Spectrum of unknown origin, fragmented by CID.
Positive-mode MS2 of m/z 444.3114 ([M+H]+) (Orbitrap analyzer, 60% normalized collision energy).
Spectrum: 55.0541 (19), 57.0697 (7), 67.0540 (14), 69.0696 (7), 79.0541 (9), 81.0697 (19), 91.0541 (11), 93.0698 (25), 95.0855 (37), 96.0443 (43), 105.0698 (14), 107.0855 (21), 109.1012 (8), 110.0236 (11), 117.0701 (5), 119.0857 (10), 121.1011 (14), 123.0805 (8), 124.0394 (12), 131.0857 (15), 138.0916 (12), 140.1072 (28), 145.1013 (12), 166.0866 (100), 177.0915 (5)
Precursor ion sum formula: C27H42NO4+. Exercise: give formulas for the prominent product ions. 107.0855 C8H11+; 96.0443 C5H6NO+; 81.0697 C6H9+; 67.0540 C5H7+; 55.0541 C4H7+. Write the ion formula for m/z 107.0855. C8H11+. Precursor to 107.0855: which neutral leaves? C19H31NO4. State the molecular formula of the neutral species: C27H41NO4. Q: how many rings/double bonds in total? 8. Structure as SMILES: CC1=CC2C=C(C)C(C)C3C(CC(C)C)NC(=O)C23C(=O)CCC2OC(C)(C)OC2CC1.
